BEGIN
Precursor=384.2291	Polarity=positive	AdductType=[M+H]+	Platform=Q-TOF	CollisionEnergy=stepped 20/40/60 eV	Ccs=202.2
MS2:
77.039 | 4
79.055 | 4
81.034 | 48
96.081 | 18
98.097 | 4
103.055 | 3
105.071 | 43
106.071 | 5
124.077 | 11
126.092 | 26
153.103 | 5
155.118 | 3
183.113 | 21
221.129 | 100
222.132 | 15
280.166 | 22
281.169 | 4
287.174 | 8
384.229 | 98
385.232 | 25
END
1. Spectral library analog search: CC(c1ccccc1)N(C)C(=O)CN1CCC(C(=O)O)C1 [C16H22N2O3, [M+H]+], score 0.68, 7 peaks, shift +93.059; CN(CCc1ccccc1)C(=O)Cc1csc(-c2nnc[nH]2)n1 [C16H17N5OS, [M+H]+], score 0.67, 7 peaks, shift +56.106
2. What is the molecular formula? C22H29N3O3
3. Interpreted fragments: 280.166 C14H22N3O3+; 221.129 C12H17N2O2+; 183.113 C9H15N2O2+; 126.092 C7H12NO+; 124.077 C7H10NO+; 105.071 C8H9+; 96.081 C6H10N+; 81.034 C5H5O+
4. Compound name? N-[(furan-2-yl)methyl]-1-{[methyl(1-phenylethyl)carbamoyl]methyl}piperidine-4-carboxamide
5. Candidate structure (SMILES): CC(c1ccccc1)N(C)C(=O)CN1CCC(C(=O)NCc2ccco2)CC1
